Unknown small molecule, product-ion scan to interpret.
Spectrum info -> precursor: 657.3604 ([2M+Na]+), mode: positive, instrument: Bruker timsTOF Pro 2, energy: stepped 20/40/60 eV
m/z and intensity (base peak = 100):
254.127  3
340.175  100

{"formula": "C16H23N5O2", "groups": "amide, methoxy, piperidine", "smiles": "COCc1n[nH]c(C2CCCCN2C(=O)c2ccc(C)n2C)n1"}
